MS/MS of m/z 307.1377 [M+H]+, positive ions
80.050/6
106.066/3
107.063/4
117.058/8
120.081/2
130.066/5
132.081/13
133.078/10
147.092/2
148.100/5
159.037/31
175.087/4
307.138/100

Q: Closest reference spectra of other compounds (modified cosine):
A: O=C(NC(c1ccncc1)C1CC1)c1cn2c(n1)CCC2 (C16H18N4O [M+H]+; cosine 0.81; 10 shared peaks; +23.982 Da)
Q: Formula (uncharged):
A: C15H16F2N4O
Q: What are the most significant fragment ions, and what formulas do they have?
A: 175.087 C10H11N2O+, 159.037 C6H5F2N2O+, 148.100 C9H12N2+
Q: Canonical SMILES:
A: Cn1nc(C(=O)NC(c2ccncc2)C2CC2)cc1C(F)F
Q: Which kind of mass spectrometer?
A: Bruker timsTOF Pro 2
Q: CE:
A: 20/40/60 eV combined
Q: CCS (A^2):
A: 178.1
